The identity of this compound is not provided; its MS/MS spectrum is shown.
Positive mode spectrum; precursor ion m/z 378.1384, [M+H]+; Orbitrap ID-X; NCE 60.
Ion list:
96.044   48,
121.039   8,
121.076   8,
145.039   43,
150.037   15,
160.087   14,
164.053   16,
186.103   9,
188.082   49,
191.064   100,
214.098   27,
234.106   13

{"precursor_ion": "C20H20N5OS+", "formula": "C20H19N5OS", "rdbe": "14", "smiles": "c1ccc(C)c2nc(N3CCN(c4cc(=O)n5ccccc5n4)CC3)sc12"}
